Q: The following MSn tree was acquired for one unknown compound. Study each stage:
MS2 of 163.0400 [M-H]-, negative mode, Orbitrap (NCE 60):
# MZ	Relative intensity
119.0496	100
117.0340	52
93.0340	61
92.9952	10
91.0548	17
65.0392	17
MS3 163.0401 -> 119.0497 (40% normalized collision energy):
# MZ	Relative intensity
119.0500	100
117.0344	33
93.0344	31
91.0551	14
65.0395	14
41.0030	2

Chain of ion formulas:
C9H7O3- -(CO2)-> C8H7O-
formula: C9H8O3
smiles: O=C(O)C1Cc2ccccc2O1
